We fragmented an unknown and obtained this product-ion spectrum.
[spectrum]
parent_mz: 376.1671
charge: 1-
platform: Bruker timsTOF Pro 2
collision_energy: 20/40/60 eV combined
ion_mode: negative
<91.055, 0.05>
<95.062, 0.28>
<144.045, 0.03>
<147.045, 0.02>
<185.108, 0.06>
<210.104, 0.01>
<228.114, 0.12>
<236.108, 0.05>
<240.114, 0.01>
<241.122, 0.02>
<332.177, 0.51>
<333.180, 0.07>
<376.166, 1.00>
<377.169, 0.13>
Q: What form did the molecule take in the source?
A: [M-H]-
Q: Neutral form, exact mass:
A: 377.1739
Q: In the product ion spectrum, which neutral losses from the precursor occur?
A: CO2 (carbon dioxide) to 332.177
Q: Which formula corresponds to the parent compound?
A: C22H23N3O3
Q: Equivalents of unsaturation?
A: 13
Q: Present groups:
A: carboxylic acid; amide; benzene ring; pyrazole
Q: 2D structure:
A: Cc1cc(C)n(Cc2cccc(C(=O)NC(Cc3ccccc3)C(=O)O)c2)n1
Q: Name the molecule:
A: 2-({3-[(3,5-dimethyl-1H-pyrazol-1-yl)methyl]phenyl}formamido)-3-phenylpropanoic acid
